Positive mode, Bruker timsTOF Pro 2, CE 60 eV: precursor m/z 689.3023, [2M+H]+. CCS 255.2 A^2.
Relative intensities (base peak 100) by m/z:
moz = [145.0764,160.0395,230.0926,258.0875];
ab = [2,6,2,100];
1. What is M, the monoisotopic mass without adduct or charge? 344.1485
2. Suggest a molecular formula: C17H20N4O4
3. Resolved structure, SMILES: Cc1ccc(NC(=O)c2c[nH]c(=O)n2C)cc1C(=O)N1CCOCC1
